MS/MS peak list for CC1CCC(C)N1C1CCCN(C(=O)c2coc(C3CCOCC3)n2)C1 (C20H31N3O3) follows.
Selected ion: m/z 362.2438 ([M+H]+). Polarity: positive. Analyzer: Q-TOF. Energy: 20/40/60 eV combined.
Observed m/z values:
intense [30-100%]: 362.2447 / 263.1398 / 180.0664. moderate [5-30%]: 209.0931 / 150.0559 / 152.0715. faint [0-5%]: 198.0771 / 94.0659 / 122.0607 / 134.0611 / 124.0764 / 162.0562 / 106.0661.
CCS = 192.3
